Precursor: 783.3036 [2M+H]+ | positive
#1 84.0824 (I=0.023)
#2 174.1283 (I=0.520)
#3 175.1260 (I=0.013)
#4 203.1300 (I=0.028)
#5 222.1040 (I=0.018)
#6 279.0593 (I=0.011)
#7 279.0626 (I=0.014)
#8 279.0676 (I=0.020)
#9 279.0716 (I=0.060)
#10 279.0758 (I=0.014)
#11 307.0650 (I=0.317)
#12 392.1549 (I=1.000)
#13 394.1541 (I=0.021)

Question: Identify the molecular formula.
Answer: C21H21N5OS
Question: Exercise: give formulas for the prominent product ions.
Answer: 392.1549 C21H22N5OS+, 307.0650 C16H11N4OS+, 174.1283 C12H16N+
Question: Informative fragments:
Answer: 84.0824 = tetrahydropyridinium (piperidine type)
Question: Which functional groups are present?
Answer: amide; thioether; benzene ring; piperidine; imidazole
Question: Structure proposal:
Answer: O=C(C(Sc1nnc2[nH]c3ccccc3n12)c1ccccc1)N1CCCCC1
Question: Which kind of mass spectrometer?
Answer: Bruker timsTOF Pro 2
Question: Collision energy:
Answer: stepped 20/40/60 eV
Question: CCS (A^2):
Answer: 285.1
